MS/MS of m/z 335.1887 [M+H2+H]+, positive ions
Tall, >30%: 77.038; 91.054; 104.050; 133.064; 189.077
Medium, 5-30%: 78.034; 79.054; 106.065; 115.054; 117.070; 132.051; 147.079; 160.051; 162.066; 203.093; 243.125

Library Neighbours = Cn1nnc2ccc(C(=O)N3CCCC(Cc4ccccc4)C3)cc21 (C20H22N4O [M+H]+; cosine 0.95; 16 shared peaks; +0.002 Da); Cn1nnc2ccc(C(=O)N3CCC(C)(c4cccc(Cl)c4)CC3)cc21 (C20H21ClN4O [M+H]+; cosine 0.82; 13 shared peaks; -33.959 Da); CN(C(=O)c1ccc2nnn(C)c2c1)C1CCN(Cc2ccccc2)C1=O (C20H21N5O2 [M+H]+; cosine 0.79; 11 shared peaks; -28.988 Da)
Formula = C17H21FN4O2
Diagnostic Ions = 91.054 = benzyl/tropylium; 77.038 = phenyl
Rdbe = 9
Smiles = c1(F)ccc(CCC(=O)N2CCOC(c3nncn3CC)C2)cc1
Name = 1-[2-(4-ethyl-4H-1,2,4-triazol-3-yl)morpholin-4-yl]-3-(4-fluorophenyl)propan-1-one
Instrument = Bruker timsTOF Pro 2
Collision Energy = 60 eV
Ccs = 178.6
